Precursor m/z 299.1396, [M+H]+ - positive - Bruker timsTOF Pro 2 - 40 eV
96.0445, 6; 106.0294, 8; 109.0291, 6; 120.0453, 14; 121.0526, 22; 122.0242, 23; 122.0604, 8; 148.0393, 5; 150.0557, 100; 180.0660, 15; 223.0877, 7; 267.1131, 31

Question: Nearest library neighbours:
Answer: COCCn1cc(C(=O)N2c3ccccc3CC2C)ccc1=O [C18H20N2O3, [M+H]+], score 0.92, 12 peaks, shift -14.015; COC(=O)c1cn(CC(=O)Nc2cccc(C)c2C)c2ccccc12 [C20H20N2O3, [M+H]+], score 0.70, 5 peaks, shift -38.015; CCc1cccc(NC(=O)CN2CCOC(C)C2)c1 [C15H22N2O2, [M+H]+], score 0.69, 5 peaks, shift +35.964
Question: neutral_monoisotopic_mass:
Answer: 298.1317
Question: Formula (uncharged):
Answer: C17H18N2O3
Question: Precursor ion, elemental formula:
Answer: C17H19N2O3+
Question: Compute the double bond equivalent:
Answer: 10
Question: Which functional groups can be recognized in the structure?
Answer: amide; methoxy; benzene ring; pyridine
Question: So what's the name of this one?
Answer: 5-(2,3-dihydro-1H-indole-1-carbonyl)-1-(2-methoxyethyl)-1,2-dihydropyridin-2-one
Question: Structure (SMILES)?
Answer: COCCn1cc(C(=O)N2CCc3ccccc32)ccc1=O
